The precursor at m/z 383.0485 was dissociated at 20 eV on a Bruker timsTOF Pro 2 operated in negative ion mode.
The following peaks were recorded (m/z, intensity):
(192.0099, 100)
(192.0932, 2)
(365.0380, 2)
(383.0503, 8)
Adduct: [M-H]-
Formula: C17H12F4N2O2S
Rdbe: 11
Smiles: O=C(CC1Sc2ccc(C(F)(F)F)cc2NC1=O)Nc1ccc(F)cc1
